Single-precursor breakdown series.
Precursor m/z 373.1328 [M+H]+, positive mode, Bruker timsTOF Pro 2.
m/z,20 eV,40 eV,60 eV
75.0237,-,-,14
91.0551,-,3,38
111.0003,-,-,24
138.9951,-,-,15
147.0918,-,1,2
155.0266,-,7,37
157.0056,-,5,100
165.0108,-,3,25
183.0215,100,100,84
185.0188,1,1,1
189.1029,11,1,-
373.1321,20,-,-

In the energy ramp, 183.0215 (C9H8ClO2+) starts as the base peak and 157.0056 (C7H6ClO2+) ends as it.
Which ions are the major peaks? 189.1029 C11H13N2O+, 183.0215 C9H8ClO2+, 165.0108 C9H6ClO+, 157.0056 C7H6ClO2+, 155.0266 C8H8ClO+, 138.9951 C7H4ClO+, 111.0003 C6H4Cl+, 91.0551 C7H7+. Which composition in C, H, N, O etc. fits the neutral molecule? C20H21ClN2O3. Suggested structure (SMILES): CC(=O)Nc1cccc2c1CCN(Cc1cc(Cl)c3c(c1)OCCO3)C2.
